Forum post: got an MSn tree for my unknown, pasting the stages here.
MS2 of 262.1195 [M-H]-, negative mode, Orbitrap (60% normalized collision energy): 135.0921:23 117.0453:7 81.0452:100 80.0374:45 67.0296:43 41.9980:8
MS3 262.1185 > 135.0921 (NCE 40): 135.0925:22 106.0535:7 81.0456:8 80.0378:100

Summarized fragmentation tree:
C13H16N3O3- -(C5H5NO3)-> C8H11N2-
- Predicted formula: C13H17N3O3
- Structure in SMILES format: N1(C2CC2)C(=O)CCC(C(=O)O)C1c1cncn1C
